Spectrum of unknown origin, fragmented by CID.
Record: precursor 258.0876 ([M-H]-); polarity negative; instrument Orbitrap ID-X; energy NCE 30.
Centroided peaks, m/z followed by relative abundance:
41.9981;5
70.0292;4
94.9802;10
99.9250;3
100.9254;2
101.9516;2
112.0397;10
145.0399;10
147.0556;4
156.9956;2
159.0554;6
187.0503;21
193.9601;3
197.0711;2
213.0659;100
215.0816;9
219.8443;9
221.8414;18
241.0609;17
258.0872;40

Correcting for [M-H]-, the parent compound comes out at 258.0876 + 1.0073 = 259.0949 Da.
Neutral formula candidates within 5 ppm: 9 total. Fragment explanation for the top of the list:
C7H14N7O2P +0.8 ppm, 23%
C8H13F4N3O2 +1.9 ppm, 8%
C13H13N3O3 -3.1 ppm, 79%
Looks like C13H13N3O3 is the answer: fragments fit, -3.1 ppm, RDBE 9.
Assigned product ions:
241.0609 C13H9N2O3-, loss of ammonia (H3N)
215.0816 C12H11N2O2-, loss of isocyanic acid (CHNO)
213.0659 C12H9N2O2-, loss of formamide (or NH3 + CO) (CH3NO)
187.0503 C10H7N2O2-, loss of C3H5NO
159.0554 C9H7N2O-, loss of C4H5NO2
145.0399 C8H5N2O-, loss of C5H7NO2
112.0397 C5H6NO2-, loss of C8H6N2O
Chemical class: Isoindolines
Compound: Lenalidomide. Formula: C13H13N3O3. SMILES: Nc1cccc2c1CN(C1CCC(=O)NC1=O)C2=O.
